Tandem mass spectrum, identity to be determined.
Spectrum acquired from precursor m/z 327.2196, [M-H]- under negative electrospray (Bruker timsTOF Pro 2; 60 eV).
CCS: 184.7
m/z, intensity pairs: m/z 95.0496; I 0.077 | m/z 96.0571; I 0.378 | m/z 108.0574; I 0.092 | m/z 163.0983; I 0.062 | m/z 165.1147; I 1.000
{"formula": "C19H28N4O", "groups": "amide; piperidine", "smiles": "[nH]1nc(C2CCCN(C(=O)C3C4CC5CC(C4)CC3C5)C2)nc1C"}
